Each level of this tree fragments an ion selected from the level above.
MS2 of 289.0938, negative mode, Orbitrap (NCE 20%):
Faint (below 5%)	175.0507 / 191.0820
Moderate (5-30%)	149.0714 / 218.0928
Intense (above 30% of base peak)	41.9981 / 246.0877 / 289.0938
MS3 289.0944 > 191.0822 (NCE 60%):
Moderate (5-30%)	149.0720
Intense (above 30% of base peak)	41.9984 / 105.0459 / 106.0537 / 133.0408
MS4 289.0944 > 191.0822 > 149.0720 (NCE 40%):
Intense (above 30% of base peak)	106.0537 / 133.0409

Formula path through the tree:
C13H13N4O4- -(C3H2N2O2)-> C10H11N2O2- -(C2H2O)-> C8H9N2O-
{"adduct": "[M-H]-", "formula": "C13H14N4O4", "smiles": "CC(=O)Nc1ccc(NC(=O)CN2CC(=O)NC2=O)cc1"}
